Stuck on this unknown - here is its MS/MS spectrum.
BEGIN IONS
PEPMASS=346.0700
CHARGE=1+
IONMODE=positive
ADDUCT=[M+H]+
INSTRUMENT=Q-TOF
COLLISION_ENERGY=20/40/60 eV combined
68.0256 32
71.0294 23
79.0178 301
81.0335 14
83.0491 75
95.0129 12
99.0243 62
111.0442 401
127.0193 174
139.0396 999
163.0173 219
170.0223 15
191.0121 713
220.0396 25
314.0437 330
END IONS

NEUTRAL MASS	345.0624
PRECURSOR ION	C15H12F4NO4+
FRAGMENTS	314.0437 C14H8F4NO3+, 111.0442 C6H7O2+, 83.0491 C5H7O+, 79.0178 C5H3O+, 68.0256 C4H4O+
NEUTRAL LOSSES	CH4O (methanol) to 314.0437
FORMULA	C15H11F4NO4
RDBE	9
GROUPS	ester, amide, methoxy, benzene ring, furan, trifluoromethyl, aryl fluoride
SMILES	COC(=O)c1ccc(CNC(=O)c2ccc(F)cc2C(F)(F)F)o1
